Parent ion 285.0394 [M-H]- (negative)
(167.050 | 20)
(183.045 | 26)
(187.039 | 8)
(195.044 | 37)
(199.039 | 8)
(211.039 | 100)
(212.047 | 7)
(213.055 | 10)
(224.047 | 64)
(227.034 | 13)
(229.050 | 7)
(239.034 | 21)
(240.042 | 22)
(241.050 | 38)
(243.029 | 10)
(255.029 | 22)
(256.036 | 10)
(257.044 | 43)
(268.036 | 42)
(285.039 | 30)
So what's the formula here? C15H10O6. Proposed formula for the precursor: C15H9O6-. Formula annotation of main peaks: 268.036 C15H8O5-; 257.044 C14H9O5-; 241.050 C14H9O4-; 240.042 C14H8O4-; 224.047 C14H8O3-; 211.039 C13H7O3-; 195.044 C13H7O2-; 183.045 C12H7O2-. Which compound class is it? Benzenoids > Anthracenes > Anthraquinones. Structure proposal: O=C1c2cc(O)cc(O)c2C(=O)c2c(O)cc(CO)cc21. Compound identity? Citreorosein. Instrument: Orbitrap ID-X. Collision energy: NCE 60.
